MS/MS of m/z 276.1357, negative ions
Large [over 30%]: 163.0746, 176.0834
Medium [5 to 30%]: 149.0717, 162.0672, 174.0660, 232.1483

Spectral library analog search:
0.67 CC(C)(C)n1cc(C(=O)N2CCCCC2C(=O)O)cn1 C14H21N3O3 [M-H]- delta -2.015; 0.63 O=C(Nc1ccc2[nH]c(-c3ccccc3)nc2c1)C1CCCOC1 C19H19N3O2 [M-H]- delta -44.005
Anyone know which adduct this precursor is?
[M-H]-
If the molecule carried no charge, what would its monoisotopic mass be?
277.1426
Candidate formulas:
C14H19N3O3 (+1.2 ppm), C11H20FN3O4 (-2.9 ppm), C9H20ClN7O (+4.3 ppm), C9H19F4N3O2 (+5.9 ppm), C14H22ClF2N (+7.6 ppm); 11 CHNOPSFCl formulas within 10 ppm
Which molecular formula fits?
C14H19N3O3
Give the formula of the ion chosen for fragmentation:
C14H18N3O3-
Which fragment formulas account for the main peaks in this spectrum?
176.0834 C9H10N3O-; 174.0660 C9H8N3O-; 149.0717 C8H9N2O-
Substructure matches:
carboxylic acid, methoxy, pyrrolidine, pyrimidine
Predicted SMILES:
COc1c(C)nc(C2CC2)nc1N1CCC(C(=O)O)C1
Which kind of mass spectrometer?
Bruker timsTOF Pro 2
Which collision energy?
40 eV
CCS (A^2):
174.0
